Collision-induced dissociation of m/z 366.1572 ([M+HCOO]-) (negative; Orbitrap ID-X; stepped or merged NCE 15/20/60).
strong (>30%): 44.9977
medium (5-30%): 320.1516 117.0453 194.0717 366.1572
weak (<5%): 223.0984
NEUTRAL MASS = 321.1590
FORMULA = C18H19N5O
NEUTRAL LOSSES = CH2O2 (formic acid from the adduct) to 320.1516
SMILES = O=C(NCc1ccc(-n2cnc3ccccc32)nc1)NC1CCC1
